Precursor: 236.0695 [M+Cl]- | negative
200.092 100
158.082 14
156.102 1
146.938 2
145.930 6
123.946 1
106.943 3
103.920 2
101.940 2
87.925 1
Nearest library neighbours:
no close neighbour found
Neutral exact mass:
201.1001
Candidate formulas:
C9H15NO4 (0.0 ppm)
Identify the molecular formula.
C9H15NO4
Major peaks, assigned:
200.092 C9H14NO4-; 158.082 C7H12NO3-
Identify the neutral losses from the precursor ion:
ClH (hydrogen chloride) to 200.092
Structure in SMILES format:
CC(=O)NC(C(=O)O)C1CCOCC1
Which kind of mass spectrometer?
Orbitrap ID-X
Energy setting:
NCE 20%
